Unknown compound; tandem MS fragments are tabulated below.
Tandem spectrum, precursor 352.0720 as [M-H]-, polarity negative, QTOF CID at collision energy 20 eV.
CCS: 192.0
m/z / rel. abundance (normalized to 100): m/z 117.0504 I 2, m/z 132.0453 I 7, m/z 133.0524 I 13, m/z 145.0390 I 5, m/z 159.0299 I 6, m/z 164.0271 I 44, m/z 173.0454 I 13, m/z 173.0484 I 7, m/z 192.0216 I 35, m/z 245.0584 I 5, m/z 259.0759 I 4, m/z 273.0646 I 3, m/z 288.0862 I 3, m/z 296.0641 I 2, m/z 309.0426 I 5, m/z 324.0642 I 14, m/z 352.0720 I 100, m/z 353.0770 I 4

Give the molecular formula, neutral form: C16H12ClN7O. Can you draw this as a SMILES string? c1ccc(Cl)c(-n2nnc(C(=O)Nc3ccc4[nH]nnc4c3)c2C)c1.
